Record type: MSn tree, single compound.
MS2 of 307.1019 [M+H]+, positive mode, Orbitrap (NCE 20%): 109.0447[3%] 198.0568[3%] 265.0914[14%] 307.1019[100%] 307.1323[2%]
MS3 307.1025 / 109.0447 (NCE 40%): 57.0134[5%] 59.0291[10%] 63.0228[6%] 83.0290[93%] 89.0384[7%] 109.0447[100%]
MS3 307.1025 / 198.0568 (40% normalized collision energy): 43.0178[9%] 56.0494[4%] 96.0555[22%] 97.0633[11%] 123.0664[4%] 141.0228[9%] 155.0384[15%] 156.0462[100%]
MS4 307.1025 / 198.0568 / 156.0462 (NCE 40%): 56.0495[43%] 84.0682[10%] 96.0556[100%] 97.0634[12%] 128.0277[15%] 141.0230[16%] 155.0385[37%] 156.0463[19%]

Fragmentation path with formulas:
C14H16FN4OS+, minus C7H10N4OS gives C7H6F+
C14H16FN4OS+, minus C7H6F gives C7H10N4OS+, minus C2H2O gives C5H8N4S+
Question: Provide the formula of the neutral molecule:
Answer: C14H15FN4OS
Question: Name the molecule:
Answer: 8-acetyl-5,6,7,8-tetrahydro[1,2,4]triazolo[4,3-a]pyrimidin-3-yl 4-fluorobenzyl sulfide
Question: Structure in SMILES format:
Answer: CC(=O)N1CCCn2c(SCc3ccc(F)cc3)nnc21
